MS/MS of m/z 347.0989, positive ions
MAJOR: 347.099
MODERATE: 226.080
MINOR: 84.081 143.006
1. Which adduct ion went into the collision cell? [M+H]+
2. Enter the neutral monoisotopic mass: 346.0918
3. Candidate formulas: C15H20ClFN2O2S (-0.5 ppm), C9H20Cl2N6O4 (-2.0 ppm), C10H23ClN4O3S2 (+4.7 ppm); 50 CHNOPSFCl formulas within 5 ppm
4. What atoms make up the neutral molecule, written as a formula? C15H20ClFN2O2S
5. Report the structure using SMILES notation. O=S(=O)(NC1CCCN(Cc2c(F)cccc2Cl)C1)C1CC1
6. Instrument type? Orbitrap ID-X
7. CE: NCE 20
